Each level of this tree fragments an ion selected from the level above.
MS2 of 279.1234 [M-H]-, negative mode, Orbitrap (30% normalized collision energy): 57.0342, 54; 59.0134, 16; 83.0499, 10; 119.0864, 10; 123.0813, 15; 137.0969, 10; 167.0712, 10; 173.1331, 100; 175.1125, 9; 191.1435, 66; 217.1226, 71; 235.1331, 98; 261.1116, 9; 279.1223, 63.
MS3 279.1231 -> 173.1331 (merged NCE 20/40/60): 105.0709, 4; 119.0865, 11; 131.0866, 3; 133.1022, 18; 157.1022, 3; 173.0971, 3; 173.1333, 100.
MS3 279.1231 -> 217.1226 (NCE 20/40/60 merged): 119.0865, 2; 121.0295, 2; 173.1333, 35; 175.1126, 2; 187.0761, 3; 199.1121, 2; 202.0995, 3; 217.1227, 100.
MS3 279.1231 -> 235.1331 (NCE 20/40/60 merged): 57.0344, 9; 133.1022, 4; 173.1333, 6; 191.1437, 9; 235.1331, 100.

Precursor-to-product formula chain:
C15H19O5- -(C2H2O5)-> C13H17-
C15H19O5- -(CH2O3)-> C14H17O2-
C15H19O5- -(CO2)-> C14H19O3-
Formula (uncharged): C15H20O5. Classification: Terpene lactones. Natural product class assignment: Terpenoids > Sesquiterpenoids > Guaiane sesquiterpenoids. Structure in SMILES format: C=C1C(=O)OC2C1CCC(C)C1(CCC(=O)O1)C2(C)O.
